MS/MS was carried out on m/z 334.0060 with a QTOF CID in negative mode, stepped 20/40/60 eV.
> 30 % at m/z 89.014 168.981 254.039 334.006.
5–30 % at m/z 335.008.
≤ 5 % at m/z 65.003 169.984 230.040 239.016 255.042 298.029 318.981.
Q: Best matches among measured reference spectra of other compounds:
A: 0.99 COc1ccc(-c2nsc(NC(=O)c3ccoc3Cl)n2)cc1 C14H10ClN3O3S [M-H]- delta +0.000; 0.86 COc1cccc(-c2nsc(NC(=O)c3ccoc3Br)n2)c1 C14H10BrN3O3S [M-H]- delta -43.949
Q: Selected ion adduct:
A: [M-H]-
Q: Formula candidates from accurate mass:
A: C14H10ClN3O3S (+0.4 ppm), C15H5F4N3S (-2.3 ppm), C11H8ClF2N3O5 (+3.6 ppm), C15H8F2NO4P (-7.8 ppm); 98 CHNOPSFCl formulas within 10 ppm
Q: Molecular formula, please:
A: C14H10ClN3O3S
Q: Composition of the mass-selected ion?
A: C14H9ClN3O3S-
Q: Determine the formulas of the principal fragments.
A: 254.039 C13H8N3OS-
Q: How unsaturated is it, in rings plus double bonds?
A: 11
Q: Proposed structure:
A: c1coc(Cl)c1C(=O)Nc1nc(-c2cccc(OC)c2)ns1
